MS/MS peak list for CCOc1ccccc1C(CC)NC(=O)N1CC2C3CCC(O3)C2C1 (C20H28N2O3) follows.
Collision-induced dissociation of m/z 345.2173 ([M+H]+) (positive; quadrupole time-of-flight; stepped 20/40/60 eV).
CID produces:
Dominant (> 30 %): 107.0495 [C7H7O+], 135.0809 [C9H11O+], 140.1076 [C8H14NO+], 163.1124 [C11H15O+], 166.0870 [C9H12NO2+], 183.1135 [C9H15N2O2+]. Intermediate (5–30 %): 77.0386 [C6H5+], 79.0543 [C6H7+], 91.0544 [C7H7+], 95.0857 [C7H11+], 122.0968 [C8H12N+], 223.1445 [C12H19N2O2+], 345.2171 [C20H29N2O3+]. Minor (≤ 5 %): 80.0494 [C5H6N+], 93.0702 [C7H9+], 105.0700 [C8H9+], 115.0543 [C9H7+], 117.0700 [C9H9+], 121.0652 [C8H9O+], 134.0730 [C9H10O+].
Collision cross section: 186.1
